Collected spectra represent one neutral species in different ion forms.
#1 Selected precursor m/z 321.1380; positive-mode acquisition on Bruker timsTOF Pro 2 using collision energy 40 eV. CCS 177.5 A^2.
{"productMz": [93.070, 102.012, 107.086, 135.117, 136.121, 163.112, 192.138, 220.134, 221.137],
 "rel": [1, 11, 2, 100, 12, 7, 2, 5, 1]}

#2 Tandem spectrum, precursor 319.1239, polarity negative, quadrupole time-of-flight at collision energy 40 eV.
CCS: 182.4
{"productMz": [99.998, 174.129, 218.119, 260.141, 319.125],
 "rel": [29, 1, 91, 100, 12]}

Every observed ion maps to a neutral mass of 320.1307 from 321.1380 as [M+H]+; 320.1312 from 319.1239 as [M-H]-.
{"formula": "C15H20N4O2S", "fragments": "from the [M-H]- precursor, 218.119 C13H16NO2-; 99.998 C2H2N3S-", "name": "2-[(adamantan-1-yl)formamido]-N-(1,3,4-thiadiazol-2-yl)acetamide", "smiles": "O=C(CNC(=O)C12CC3CC(CC(C3)C1)C2)Nc1nncs1"}
